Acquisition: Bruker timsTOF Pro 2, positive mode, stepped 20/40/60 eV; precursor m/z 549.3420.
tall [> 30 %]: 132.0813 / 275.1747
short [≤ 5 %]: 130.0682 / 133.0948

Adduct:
[2M+H]+
What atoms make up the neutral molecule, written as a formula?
C16H22N2O2
What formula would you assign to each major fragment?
275.1747 C16H23N2O2+, 132.0813 C9H10N+
Anyone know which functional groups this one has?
amide; secondary amine; benzene ring
Which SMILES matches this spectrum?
CN(C(=O)C1Cc2ccccc2CN1)C1CCOCC1
What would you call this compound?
N-methyl-N-(oxan-4-yl)-1,2,3,4-tetrahydroisoquinoline-3-carboxamide
